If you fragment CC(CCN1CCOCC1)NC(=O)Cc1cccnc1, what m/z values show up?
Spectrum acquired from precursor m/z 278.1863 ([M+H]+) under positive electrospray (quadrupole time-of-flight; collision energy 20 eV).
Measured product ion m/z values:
tall, above 30% of base peak: 191.1185 [C11H15N2O+], 278.1881 [C15H24N3O2+] | medium, 5-30%: 120.0450 [C7H6NO+], 159.1497 [C8H19N2O+], 209.1401
